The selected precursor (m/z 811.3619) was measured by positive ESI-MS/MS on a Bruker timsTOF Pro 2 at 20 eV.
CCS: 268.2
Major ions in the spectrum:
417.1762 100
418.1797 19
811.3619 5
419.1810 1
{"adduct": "[2M+Na]+", "neutral_mass": "394.1868", "formula": "C21H25F3N2O2"}
